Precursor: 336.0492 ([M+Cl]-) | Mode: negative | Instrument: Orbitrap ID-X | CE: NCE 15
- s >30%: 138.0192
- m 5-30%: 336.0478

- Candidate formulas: C12H15NO8 (+0.1 ppm), C13H14ClF2N3O (+1.5 ppm), C9H15F3N3O3P (-1.7 ppm), C11H10F3N5O2 (+3.8 ppm); 20 CHNOPSFCl formulas within 5 ppm
- What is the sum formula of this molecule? C12H15NO8
- Note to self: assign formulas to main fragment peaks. 138.0192 C6H4NO3-
- Neutral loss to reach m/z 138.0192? C6H11ClO5
- how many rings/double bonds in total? 6
- Based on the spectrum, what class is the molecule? Carbohydrates and carbohydrate conjugates
- Proposed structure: O=[N+]([O-])c1ccc(OC2OC(CO)C(O)C(O)C2O)cc1
- Library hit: p-Nitrophenyl-alpha-galactopyranoside
